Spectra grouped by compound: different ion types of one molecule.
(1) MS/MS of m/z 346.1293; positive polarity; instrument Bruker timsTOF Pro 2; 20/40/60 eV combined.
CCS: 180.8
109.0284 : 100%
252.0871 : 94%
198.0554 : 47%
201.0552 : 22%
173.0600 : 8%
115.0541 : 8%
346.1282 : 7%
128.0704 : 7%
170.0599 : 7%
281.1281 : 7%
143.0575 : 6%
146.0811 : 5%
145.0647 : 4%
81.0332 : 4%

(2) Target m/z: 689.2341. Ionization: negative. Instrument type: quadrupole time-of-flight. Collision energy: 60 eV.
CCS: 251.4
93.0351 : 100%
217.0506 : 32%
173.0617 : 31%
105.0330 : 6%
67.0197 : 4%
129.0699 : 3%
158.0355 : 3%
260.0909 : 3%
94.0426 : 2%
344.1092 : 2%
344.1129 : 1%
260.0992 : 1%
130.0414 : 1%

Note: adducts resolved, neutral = 345.1220 from 346.1293 as [M+H]+; 345.1207 from 689.2341 as [2M-H]-.
1. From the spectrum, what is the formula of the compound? C18H19NO6
2. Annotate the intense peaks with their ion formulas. from the [2M-H]- precursor, 217.0506 C12H9O4-, 173.0617 C11H9O2-, 105.0330 C7H5O-, 93.0351 C6H5O-, 67.0197 C4H3O-
3. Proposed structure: O=C(O)CC1CN(C(=O)c2occc2COc2ccccc2)CCO1
